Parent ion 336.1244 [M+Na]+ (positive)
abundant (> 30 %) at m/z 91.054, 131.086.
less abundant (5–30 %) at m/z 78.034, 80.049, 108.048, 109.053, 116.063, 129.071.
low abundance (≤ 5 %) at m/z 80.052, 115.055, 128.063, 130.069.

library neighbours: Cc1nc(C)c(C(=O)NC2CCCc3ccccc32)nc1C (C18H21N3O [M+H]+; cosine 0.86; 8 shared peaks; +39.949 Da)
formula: C15H23NO4S
precursor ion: C15H23NNaO4S+
diagnostic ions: 91.054 = benzyl/tropylium
smiles: COCC(CS(=O)(=O)NC1CCCc2ccccc21)OC
name: 2,3-dimethoxy-N-(1,2,3,4-tetrahydronaphthalen-1-yl)propane-1-sulfonamide
instrument: Bruker timsTOF Pro 2
collision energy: 60 eV
ccs: 177.2
